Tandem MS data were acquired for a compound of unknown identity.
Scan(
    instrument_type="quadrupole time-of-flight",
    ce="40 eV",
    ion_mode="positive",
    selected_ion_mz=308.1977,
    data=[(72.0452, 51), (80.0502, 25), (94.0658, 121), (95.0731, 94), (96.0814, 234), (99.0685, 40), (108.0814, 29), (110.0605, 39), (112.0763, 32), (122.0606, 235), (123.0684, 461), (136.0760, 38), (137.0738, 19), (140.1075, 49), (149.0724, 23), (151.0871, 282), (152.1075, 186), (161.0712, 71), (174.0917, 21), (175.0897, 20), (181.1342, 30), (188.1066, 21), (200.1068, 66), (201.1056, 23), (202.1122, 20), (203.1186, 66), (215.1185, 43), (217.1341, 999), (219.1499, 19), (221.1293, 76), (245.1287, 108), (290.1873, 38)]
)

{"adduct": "[M+H]+", "formula": "C16H25N3O3", "smiles": "COc1ccnc(CN2CCCC(O)(CC(=O)N(C)C)C2)c1"}
